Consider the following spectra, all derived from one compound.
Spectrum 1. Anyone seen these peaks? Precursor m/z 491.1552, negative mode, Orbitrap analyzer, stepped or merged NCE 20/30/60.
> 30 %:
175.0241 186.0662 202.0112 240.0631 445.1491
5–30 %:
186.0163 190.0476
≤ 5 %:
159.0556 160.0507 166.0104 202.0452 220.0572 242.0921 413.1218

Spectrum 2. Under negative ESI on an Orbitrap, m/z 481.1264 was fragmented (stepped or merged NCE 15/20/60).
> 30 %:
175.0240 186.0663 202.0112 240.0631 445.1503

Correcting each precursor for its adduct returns 446.1570 from 491.1552 as [M+HCOO]-; 446.1570 from 481.1264 as [M+Cl]-.
formula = C22H21F3N4O3
fragments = from the [M+Cl]- precursor, 445.1503 C22H20F3N4O3-
smiles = COc1ccc(C(F)(F)F)cc1NC(=O)C1CCCN(c2ccc(-c3ccco3)nn2)C1
